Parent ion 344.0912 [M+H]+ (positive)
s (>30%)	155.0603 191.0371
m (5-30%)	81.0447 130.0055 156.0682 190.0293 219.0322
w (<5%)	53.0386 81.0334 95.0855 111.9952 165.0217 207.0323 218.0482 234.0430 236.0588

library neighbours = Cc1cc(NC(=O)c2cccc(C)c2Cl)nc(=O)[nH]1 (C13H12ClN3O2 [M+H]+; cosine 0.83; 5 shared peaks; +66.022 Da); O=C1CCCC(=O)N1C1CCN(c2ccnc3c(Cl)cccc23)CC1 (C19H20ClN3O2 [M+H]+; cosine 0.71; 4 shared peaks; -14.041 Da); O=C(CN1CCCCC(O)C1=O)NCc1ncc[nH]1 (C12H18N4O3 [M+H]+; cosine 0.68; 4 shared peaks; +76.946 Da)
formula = C16H14ClN5O2
fragments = 219.0322 C11H8ClN2O+, 191.0371 C10H8ClN2+, 165.0217 C8H6ClN2+, 156.0682 C10H8N2+, 155.0603 C10H7N2+, 81.0447 C4H5N2+, 81.0334 C5H5O+
smiles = O=C(Cn1cccn1)N1CCc2nc3ccc(Cl)cn3c(=O)c2C1
instrument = Orbitrap ID-X
collision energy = 60% (normalized)
